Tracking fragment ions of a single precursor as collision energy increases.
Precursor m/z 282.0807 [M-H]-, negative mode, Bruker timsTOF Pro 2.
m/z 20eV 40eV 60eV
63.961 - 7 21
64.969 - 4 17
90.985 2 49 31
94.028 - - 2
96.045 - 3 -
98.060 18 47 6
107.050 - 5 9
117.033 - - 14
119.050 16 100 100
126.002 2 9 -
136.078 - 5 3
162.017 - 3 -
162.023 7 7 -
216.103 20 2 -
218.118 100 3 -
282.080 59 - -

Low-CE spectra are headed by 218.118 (C13H16NO2-); high-CE spectra are headed by 119.050 (C8H7O-).
{"fragments": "218.118 C13H16NO2-, 216.103 C13H14NO2-, 119.050 C8H7O-, 117.033 C8H5O-, 98.060 C5H8NO-, 90.985 C2H3O2S-, 64.969 HO2S-, 63.961 O2S-", "formula": "C13H17NO4S", "smiles": "C(CNC(=O)C1CCS(=O)(=O)C1)c1ccccc1O", "name": "N-[2-(2-hydroxyphenyl)ethyl]-1,1-dioxo-1lambda6-thiolane-3-carboxamide"}
